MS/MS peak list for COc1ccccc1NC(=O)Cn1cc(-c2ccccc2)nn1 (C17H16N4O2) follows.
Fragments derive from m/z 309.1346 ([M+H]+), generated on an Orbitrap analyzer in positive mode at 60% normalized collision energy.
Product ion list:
91.0539 36 C7H7+
93.0570 16 C6H7N+
95.0488 8 C6H7O+
103.0539 12
104.0491 30 C7H6N+
105.0569 10 C7H7N+
106.0648 11 C7H8N+
108.0440 29 C6H6NO+
109.0645 16 C7H9O+
120.0441 34 C7H6NO+
121.0519 100
121.0642 19
123.0675 10
131.0600 11
132.0441 39 C8H6NO+
133.0519 24
134.0598 12 C8H8NO+
136.0754 99 C8H10NO+
146.0711 14 C8H8N3+
149.0468 10
